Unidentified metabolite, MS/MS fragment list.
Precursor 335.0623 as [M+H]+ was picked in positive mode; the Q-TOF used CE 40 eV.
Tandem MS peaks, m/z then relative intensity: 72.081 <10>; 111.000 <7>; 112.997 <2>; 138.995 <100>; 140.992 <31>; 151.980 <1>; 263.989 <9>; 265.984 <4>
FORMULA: C16H15ClN2O2S
SMILES: O=C(Nc1sccc1C(=O)N1CCCC1)c1ccccc1Cl
NAME: 2-chloro-N-[3-(pyrrolidine-1-carbonyl)thiophen-2-yl]benzamide
